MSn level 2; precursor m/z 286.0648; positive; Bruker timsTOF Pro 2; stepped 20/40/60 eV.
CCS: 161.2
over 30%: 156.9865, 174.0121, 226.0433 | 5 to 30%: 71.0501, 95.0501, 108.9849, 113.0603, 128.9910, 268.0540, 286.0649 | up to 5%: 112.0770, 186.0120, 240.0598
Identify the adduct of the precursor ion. [M+H]+
Anyone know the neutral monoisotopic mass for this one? 285.0568
Can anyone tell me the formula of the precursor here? C13H14ClFNO3+
Key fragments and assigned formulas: 226.0433 C11H10ClFNO+; 174.0121 C7H6ClFNO+; 156.9865 C7H3ClFO+; 128.9910 C6H3ClF+; 113.0603 C6H9O2+
Annotation, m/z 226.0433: C11H10ClFNO+
Neutral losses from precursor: C2H4O2 (acetic acid) to 226.0433
Based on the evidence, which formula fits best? C13H13ClFNO3
Ring/double-bond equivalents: 7
Functional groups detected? carboxylic acid; amide; benzene ring; aryl fluoride; aryl chloride
Connectivity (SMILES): O=C(O)CC(NC(=O)c1cc(Cl)ccc1F)C1CC1
